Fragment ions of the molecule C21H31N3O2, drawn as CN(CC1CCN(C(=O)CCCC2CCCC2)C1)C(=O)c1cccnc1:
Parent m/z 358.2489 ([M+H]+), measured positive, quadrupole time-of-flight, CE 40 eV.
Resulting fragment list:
S (over 30%): 106.029 220.145 | M (5 to 30%): 79.055 84.081 93.070 108.045 121.102 139.087
CCS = 191.8
